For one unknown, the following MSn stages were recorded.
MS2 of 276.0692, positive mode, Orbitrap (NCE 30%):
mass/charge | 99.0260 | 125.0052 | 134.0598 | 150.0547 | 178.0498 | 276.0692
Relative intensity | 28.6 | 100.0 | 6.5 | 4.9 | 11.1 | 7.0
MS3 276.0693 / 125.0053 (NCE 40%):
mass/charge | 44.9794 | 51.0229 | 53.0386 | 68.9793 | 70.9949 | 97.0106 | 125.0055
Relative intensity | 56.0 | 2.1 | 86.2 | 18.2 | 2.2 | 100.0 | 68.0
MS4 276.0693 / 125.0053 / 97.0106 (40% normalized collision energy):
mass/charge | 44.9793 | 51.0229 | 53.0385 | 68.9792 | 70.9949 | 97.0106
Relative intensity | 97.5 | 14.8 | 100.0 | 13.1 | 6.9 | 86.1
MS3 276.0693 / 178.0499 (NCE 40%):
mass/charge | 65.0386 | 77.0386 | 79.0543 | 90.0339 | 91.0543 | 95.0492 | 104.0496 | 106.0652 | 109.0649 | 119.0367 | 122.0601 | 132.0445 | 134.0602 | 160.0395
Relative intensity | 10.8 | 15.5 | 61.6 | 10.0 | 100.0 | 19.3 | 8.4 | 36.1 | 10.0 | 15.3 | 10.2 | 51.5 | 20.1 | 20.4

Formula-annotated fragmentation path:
C14H14NO3S+, minus C8H9NO2 gives C6H5OS+, minus CO gives C5H5S+
C14H14NO3S+, minus C5H6S gives C9H8NO3+
Adduct: [M+H]+
Formula: C14H13NO3S
Smiles: c1scc(C(=O)Nc2ccc(C(=O)O)c(C)c2)c1C
